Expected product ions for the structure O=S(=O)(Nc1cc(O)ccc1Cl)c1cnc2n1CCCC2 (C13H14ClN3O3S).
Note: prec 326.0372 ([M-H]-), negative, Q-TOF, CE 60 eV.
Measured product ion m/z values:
Dominant: 105.022, 121.077 [C7H9N2-], 140.999. Intermediate: 119.062 [C7H7N2-], 142.006 [C6H5ClNO-]. Minor: 108.033, 143.026, 167.003.
CCS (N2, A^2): 168.9
